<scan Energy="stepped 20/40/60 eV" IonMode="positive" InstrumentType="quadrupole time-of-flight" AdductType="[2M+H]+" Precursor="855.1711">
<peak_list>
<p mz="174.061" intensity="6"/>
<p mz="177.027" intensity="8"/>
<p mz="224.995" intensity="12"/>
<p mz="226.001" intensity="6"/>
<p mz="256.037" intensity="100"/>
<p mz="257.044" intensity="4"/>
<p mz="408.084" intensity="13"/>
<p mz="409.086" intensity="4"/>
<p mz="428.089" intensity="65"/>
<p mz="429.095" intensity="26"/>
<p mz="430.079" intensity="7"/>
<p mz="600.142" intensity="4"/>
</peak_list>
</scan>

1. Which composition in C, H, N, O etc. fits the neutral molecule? C18H16F3N3O4S
2. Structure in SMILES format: CC(c1cccc(C(F)(F)F)c1)N(C)S(=O)(=O)c1ccc2[nH]c(=O)[nH]c(=O)c2c1
